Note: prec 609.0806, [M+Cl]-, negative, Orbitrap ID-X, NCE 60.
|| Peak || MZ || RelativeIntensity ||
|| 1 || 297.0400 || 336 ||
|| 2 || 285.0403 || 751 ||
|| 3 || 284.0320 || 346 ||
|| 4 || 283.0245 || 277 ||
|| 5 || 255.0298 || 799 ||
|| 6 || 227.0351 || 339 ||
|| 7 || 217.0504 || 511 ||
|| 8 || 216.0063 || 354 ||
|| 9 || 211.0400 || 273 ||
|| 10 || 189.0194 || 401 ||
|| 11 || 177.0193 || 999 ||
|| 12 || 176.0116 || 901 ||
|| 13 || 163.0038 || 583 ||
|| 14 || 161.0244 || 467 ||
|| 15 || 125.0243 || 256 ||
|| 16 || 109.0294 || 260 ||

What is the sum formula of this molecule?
C30H22O12
Can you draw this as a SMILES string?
O=C1Oc2cc(O)c3c(c2C12c1c(O)cc(O)cc1OC2c1ccc(O)c(O)c1)OC(c1ccc(O)c(O)c1)C(O)C3
